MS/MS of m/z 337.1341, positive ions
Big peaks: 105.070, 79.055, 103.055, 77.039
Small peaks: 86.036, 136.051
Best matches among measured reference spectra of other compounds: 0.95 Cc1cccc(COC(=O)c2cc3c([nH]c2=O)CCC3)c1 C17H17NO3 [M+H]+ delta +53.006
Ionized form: [M+H]+
Which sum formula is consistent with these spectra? C15H20N4O3S
What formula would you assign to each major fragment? 105.070 C8H9+, 103.055 C8H7+, 86.036 C2H4N3O+, 79.055 C6H7+, 77.039 C6H5+
Substructure-indicative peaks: 77.039 = phenyl
What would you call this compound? 5-[1-(2-ethylbenzenesulfonyl)piperidin-2-yl]-2,3-dihydro-1H-1,2,4-triazol-3-one
Structure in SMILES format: [nH]1[nH]c(=O)nc1C1CCCCN1S(=O)(=O)c1ccccc1CC
Instrument: Bruker timsTOF Pro 2
Collision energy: 60 eV
Collision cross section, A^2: 176.7
